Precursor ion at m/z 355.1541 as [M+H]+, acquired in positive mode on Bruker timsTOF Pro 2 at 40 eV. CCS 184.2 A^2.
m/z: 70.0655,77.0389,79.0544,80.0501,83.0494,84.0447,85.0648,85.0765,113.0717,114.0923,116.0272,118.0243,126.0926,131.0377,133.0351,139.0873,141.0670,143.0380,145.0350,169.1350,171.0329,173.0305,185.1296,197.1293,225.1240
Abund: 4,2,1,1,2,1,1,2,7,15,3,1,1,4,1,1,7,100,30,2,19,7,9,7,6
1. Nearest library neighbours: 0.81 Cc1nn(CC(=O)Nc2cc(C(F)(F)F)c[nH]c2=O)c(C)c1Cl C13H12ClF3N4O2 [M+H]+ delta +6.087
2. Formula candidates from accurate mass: C16H23ClN4O3 (+2.7 ppm), C16H31ClO2S2 (+4.0 ppm), C22H23FOS (+4.1 ppm), C16H23ClF4N2 (-5.0 ppm), C13H24ClF5N2O (-8.2 ppm); 72 CHNOPSFCl formulas within 10 ppm
3. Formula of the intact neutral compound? C16H23ClN4O3
4. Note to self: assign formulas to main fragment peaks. 185.1296 C9H17N2O2+; 171.0329 C7H8ClN2O+; 143.0380 C6H8ClN2+; 114.0923 C6H12NO+; 113.0717 C5H9N2O+
5. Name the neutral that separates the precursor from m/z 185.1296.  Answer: C7H7ClN2O
6. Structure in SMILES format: Cc1c(Cl)c(C)nn1CC(=O)NC1CCN(C2CCOCC2)C1=O
